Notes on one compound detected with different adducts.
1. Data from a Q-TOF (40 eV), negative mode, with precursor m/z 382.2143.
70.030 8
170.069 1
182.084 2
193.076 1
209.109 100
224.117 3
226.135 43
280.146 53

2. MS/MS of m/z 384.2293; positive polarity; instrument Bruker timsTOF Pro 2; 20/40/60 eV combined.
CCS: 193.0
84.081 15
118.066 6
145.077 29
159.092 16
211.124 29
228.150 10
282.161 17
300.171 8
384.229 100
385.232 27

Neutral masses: 383.2216 from 382.2143 as [M-H]-; 383.2220 from 384.2293 as [M+H]+.
Empirical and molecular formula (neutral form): C22H29N3O3. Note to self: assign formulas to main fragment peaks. from the [M-H]- precursor, 280.146 C17H18N3O-; 226.135 C14H16N3-; 224.117 C14H14N3-; 209.109 C14H13N2-; 70.030 C3H4NO-. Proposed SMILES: O=C(CCOC1CCOCC1)N1CCCCC1c1nc(-c2ccccc2)c[nH]1.
